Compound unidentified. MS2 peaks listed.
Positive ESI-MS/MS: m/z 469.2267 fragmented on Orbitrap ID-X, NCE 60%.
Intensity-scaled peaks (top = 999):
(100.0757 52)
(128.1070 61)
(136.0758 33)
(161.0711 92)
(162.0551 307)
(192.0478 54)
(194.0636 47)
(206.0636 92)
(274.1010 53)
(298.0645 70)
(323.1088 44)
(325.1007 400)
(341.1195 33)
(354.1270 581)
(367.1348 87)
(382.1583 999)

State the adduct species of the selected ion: [M+H]+. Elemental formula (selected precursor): C25H33N4O3S+. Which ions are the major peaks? 382.1583 C21H24N3O2S+, 354.1270 C19H20N3O2S+, 325.1007 C18H17N2O2S+, 298.0645 C15H12N3O2S+, 128.1070 C7H14NO+. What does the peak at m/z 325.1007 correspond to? C18H17N2O2S+. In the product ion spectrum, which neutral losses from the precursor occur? C4H9NO (morpholine) to 382.1583. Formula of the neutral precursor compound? C25H32N4O3S. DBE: 12. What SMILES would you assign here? COc1ccc(-n2c(NCCCN3CCOCC3)nc3sc4c(c3c2=O)CCCCC4)cc1.
